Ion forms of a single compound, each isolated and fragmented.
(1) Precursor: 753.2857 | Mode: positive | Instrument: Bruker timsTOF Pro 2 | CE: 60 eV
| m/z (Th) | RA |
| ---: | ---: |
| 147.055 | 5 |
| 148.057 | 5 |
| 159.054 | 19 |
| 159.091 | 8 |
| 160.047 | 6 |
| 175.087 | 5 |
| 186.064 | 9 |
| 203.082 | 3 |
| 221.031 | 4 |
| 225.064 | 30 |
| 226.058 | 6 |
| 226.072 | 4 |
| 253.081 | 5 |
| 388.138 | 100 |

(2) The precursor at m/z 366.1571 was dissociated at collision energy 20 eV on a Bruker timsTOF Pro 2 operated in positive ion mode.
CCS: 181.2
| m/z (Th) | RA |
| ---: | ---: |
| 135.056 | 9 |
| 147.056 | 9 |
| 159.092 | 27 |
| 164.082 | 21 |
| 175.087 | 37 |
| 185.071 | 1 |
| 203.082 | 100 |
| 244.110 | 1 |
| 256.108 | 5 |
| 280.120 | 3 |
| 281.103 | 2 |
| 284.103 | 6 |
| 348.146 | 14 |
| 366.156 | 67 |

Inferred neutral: 365.1482 from 753.2857 as [2M+Na]+; 365.1498 from 366.1571 as [M+H]+
FORMULA	C19H19N5O3
FRAGMENTS	from the [2M+Na]+ precursor, 388.138 C19H19N5NaO3+, 225.064 C11H10N2NaO2+, 186.064 C8H9N3NaO+, 159.091 C10H11N2+, 159.054 C7H8N2NaO+
SMILES	Cc1cnn(Cc2cc(C(=O)Nc3ccccc3N3CCCC3=O)no2)c1
